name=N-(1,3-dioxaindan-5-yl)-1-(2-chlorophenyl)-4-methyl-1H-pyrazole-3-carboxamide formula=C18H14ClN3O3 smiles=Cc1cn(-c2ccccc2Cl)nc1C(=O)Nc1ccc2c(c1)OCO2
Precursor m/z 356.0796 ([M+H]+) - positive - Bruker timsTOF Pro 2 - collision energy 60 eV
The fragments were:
mz,intensity,formula
75.0241,3,C6H3+
111.0005,28,C6H4Cl+
128.0504,8,
129.0579,5,
138.0115,28,
151.0192,6,
155.0612,100,C10H7N2+
162.0115,6,C9H5ClN+
164.0272,5,
184.0637,5,
219.0332,44,C11H8ClN2O+
Collision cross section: 185.7
